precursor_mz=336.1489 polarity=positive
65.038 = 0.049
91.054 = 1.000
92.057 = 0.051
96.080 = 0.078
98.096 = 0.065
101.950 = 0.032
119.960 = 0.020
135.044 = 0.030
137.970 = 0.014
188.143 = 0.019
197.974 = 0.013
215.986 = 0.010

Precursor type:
[M+NH4]+
Formulas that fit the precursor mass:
C15H18N4O2S (+0.1 ppm), C13H20FN2O4P (+1.9 ppm), C11H21ClF2N2O4 (-2.3 ppm), C12H24F2O3S2 (+5.0 ppm); 29 CHNOPSFCl formulas within 5 ppm
Assigned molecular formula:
C15H18N4O2S
Major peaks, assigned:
91.054 C7H7+
What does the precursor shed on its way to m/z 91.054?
C8H15N5O2S
Instrument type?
Orbitrap ID-X
CE:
NCE 60
